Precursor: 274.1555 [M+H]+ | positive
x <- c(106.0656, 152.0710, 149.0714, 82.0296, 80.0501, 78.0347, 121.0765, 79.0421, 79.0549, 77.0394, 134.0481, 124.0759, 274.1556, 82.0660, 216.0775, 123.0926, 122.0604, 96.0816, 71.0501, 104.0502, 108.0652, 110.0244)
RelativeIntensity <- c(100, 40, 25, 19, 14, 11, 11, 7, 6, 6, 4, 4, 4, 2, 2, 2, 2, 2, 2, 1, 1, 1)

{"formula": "C15H19N3O2", "smiles": "Cc1noc(C(C)C)c1C(=O)NC(C)c1cccnc1", "instrument": "Bruker timsTOF Pro 2", "collision_energy": "40 eV", "ccs": "174.0"}
